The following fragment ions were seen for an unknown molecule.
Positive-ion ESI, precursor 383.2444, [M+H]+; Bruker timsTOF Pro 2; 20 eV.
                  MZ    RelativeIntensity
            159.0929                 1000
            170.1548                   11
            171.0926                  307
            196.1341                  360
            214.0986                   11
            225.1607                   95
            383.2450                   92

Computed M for [M+H]+: 383.2444 - 1.0073 = 382.2371
43 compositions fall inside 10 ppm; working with C22H30N4O2 (+0.6 ppm; RDBE 10).
Explaining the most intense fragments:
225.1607 C12H21N2O2+, loss of C10H10N2
196.1341 C11H18NO2+, loss of C11H13N3
171.0926 C11H11N2+, loss of C11H20N2O2
159.0929 C10H11N2+, loss of C12H20N2O2
Cleavage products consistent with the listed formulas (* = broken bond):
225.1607 *CNC(=O)N1CCCC(C2CCCCO2)C1
196.1341 *C(=O)N1CCCC(C2CCCCO2)C1
171.0926 *Cc1cn(-c2ccccc2)nc1C
159.0929 *c1cn(-c2ccccc2)nc1C
Answer: C22H30N4O2, Cc1nn(-c2ccccc2)cc1CNC(=O)N1CCCC(C2CCCCO2)C1
